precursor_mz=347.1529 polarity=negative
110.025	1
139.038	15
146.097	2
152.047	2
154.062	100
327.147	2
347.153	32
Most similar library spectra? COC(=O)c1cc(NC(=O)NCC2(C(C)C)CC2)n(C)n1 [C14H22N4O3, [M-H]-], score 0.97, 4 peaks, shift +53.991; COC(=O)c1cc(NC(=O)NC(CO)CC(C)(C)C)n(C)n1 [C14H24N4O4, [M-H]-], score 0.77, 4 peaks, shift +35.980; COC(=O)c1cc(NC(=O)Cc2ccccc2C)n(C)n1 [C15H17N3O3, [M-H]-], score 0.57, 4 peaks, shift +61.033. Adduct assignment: [M-H]-. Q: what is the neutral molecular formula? C17H21FN4O3. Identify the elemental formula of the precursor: C17H20FN4O3-. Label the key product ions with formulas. 154.062 C6H8N3O2-. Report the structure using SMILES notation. COC(=O)c1cc(NC(=O)NCC(C)(C)c2ccccc2F)n(C)n1. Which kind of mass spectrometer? Bruker timsTOF Pro 2. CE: 20/40/60 eV combined. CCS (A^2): 192.2.
